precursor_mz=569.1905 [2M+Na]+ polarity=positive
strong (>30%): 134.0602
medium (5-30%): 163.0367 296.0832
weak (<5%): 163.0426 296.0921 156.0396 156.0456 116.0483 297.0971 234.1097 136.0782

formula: C15H15NO4
smiles: CCc1ccc(C(=O)N(C)c2ccccc2C(=O)O)o1
instrument: Bruker timsTOF Pro 2
collision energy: 60 eV
ccs: 222.1
